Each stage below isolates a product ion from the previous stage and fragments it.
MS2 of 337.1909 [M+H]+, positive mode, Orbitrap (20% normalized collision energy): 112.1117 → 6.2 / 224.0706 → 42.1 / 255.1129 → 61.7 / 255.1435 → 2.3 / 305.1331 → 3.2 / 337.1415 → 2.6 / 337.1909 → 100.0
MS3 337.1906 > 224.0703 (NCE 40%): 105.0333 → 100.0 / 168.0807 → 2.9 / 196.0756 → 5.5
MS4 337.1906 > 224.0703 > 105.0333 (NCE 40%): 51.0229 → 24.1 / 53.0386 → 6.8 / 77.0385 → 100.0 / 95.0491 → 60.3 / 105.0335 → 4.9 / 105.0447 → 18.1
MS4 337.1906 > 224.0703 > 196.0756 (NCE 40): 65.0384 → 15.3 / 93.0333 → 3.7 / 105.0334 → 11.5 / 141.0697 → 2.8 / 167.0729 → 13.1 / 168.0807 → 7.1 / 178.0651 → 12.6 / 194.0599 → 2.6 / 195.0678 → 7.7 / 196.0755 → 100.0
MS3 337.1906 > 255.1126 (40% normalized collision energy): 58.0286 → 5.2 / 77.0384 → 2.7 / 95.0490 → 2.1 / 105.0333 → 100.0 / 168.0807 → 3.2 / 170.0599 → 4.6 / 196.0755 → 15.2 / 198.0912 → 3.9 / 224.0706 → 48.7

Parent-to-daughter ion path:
C21H25N2O2+ -(C7H15N)-> C14H10NO2+ -(C7H5NO)-> C7H5O+
C21H25N2O2+ -(C7H15N)-> C14H10NO2+ -(CO)-> C13H10NO+
C21H25N2O2+ -(C6H10)-> C15H15N2O2+
1. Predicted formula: C21H24N2O2
2. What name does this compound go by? 3-(benzoylamino)-N-cyclohexyl-N-methylbenzamide
3. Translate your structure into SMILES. CN(C(=O)c1cccc(NC(=O)c2ccccc2)c1)C1CCCCC1
